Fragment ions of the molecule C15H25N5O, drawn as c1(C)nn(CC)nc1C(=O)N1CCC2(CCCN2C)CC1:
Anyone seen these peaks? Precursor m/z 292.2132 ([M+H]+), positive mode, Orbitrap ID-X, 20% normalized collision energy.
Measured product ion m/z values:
{"peaks": [[292.2133,100.0],[138.1277,9.6],[167.0928,9.4],[138.0664,4.5],[249.1711,3.0],[261.1710,2.8]]}
